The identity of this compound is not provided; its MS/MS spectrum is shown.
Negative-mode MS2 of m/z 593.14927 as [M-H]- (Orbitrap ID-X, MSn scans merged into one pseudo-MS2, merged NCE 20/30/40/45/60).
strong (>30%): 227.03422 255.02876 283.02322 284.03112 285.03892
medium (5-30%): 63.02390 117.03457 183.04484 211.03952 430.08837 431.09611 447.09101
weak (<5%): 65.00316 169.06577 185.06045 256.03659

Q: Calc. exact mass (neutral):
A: 594.1585
Q: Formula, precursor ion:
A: C27H29O15-
Q: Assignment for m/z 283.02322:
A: C15H7O6-
Q: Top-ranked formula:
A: C27H30O15
Q: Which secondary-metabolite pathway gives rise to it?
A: Shikimates and Phenylpropanoids > Flavonoids > Flavonols
Q: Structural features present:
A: phenol; alcohol; glycoside; benzene ring
Q: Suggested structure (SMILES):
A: CC1OC(Oc2cc(O)c3c(=O)c(OC4OC(CO)C(O)C(O)C4O)c(-c4ccc(O)cc4)oc3c2)C(O)C(O)C1O
Q: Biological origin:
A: Vicia faba, Arabidopsis thaliana, among others
